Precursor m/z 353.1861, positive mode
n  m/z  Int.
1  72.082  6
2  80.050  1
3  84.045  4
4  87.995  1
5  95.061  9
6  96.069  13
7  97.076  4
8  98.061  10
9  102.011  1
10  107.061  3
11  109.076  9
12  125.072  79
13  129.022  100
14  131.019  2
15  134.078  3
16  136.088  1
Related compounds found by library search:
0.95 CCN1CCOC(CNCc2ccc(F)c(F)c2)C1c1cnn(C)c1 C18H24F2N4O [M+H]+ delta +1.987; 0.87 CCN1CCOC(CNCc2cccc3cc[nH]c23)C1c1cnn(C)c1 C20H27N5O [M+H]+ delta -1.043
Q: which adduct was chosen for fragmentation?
[M+H]+
What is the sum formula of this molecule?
C16H25ClN6O
Predicted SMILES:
CCN1CCOC(CNCc2c(Cl)cnn2C)C1c1cnn(C)c1
MS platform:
Bruker timsTOF Pro 2
Energy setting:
60 eV
Collision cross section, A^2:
178.6
